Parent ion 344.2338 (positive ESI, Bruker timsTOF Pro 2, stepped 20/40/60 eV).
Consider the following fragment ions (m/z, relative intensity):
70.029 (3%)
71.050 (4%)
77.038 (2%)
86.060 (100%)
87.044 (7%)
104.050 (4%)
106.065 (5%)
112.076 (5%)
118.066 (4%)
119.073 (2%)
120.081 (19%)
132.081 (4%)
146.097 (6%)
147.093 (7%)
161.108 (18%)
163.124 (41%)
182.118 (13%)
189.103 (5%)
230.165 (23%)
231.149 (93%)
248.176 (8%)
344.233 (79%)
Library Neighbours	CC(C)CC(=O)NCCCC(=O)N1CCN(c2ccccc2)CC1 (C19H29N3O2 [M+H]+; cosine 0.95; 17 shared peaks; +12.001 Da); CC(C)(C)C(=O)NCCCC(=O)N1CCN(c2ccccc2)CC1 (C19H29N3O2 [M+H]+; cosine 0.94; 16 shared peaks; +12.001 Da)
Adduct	[M+H]+
Formula	C20H29N3O2
Fragments	248.176 C14H22N3O+; 231.149 C14H19N2O+; 230.165 C14H20N3+; 182.118 C10H16NO2+; 163.124 C10H15N2+; 161.108 C10H13N2+; 120.081 C8H10N+; 86.060 C4H8NO+
Groups	amide, aniline nitrogen, benzene ring, piperazine
Smiles	O=C(CC1CCC1)NCCCC(=O)N1CCN(c2ccccc2)CC1
